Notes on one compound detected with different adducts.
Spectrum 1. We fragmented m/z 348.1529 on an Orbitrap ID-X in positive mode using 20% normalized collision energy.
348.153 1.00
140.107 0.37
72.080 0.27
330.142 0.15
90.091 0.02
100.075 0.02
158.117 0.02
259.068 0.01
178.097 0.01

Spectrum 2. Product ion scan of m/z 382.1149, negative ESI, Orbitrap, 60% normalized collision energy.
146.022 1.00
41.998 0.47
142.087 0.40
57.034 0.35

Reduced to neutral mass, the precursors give 347.1456 from 348.1529 as [M+H]+; 347.1455 from 382.1149 as [M+Cl]-.
formula	C15H20F3N3O3
fragments	from the [M+Cl]- precursor, 146.022 C6H3F3N-; 142.087 C7H12NO2-; 57.034 C3H5O-; 41.998 CNO-
smiles	CC1COCC(CO)(CNC(=O)c2ccnc(C(F)(F)F)c2)N1C
